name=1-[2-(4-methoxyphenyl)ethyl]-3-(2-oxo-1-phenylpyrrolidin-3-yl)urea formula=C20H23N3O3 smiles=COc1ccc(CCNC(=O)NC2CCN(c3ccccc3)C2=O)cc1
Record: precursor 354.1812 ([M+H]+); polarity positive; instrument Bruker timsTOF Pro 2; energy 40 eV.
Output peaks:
s >30%: [135.0814 [C9H11O+]]
m 5-30%: [105.0708 [C8H9+] 106.0658 [C7H8N+]]
w <5%: [79.0546 [C6H7+] 103.0548 [C8H7+] 120.0577 [C6H6N3+]]
